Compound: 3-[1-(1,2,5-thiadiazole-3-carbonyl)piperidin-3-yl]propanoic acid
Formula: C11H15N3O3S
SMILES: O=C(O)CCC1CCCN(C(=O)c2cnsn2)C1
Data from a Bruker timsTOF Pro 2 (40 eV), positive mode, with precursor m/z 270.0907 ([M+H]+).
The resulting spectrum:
intense, > 30 %: 112.9808 [C3HN2OS+] 208.0540 [C9H10N3OS+] | moderate, 5–30 %: 85.9703
CCS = 155.0
